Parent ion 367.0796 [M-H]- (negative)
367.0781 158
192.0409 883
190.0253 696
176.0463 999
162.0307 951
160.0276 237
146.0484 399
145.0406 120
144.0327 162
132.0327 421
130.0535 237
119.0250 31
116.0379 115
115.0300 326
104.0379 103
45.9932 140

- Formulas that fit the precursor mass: C16H12N6O5 (-0.1 ppm), C11H23F2O7PS (-0.4 ppm), C12H24F3O3PS2 (+3.3 ppm), C13H18F2N2O6S (+4.1 ppm); 74 CHNOPSFCl formulas within 5 ppm
- Empirical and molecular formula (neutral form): C16H12N6O5
- Classification: Organoheterocyclic compounds / Benzimidazoles
- Canonical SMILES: O=[N+]([O-])c1ccc2nc(COCc3nc4ccc([N+](=O)[O-])cc4[nH]3)[nH]c2c1
- Which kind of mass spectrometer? Orbitrap ID-X, MSn scans merged into one pseudo-MS2
- CE: NCE 20/30/40/60 merged
